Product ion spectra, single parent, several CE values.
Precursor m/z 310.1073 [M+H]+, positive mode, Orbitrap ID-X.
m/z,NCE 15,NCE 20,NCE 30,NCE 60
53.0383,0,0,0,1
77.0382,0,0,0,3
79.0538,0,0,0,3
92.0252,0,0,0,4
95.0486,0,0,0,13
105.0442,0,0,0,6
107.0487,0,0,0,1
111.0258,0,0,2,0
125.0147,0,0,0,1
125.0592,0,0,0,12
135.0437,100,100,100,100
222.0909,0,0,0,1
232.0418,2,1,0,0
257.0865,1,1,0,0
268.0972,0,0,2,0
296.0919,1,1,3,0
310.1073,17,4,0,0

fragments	135.0437 C8H7O2+, 125.0592 C7H9O2+, 95.0486 C6H7O+
formula	C18H15NO4
name	1-methyl-2-oxo-1,2-dihydro-4-quinolinyl 4-methoxybenzoate
smiles	COc1ccc(C(=O)Oc2cc(=O)n(C)c3ccccc23)cc1
